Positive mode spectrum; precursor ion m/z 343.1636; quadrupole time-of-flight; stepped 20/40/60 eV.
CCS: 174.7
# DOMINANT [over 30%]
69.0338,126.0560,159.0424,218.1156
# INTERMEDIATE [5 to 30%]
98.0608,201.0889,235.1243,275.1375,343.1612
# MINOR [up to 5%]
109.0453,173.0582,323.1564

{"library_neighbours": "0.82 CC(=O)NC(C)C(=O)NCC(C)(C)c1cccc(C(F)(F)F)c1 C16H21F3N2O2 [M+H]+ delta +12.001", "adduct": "[M+H]+", "formula": "C17H21F3N2O2", "fragments": "275.1375 C13H18F3N2O+, 235.1243 C13H16FN2O+, 218.1156 C11H15F3N+, 201.0889 C11H12F3+, 126.0560 C6H8NO2+, 109.0453 C7H6F+, 98.0608 C5H8NO+, 69.0338 C4H5O+", "smiles": "CC(C)(CNC(=O)CNC(=O)C1CC1)c1cccc(C(F)(F)F)c1", "name": "2-(cyclopropylformamido)-N-{2-methyl-2-[3-(trifluoromethyl)phenyl]propyl}acetamide"}
